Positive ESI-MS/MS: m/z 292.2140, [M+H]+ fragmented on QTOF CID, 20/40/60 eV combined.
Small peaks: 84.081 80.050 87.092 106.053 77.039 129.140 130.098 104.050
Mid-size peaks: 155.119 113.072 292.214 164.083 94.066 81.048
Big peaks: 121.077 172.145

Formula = C15H25N5O
Smiles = CC1CN(C(=O)NC2CCCn3nccc32)CC1N(C)C
